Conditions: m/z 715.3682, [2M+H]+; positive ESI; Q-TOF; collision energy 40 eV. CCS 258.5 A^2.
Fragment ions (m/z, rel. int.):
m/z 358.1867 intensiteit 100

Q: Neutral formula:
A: C18H23N5O3
Q: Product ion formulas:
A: 358.1867 C18H24N5O3+
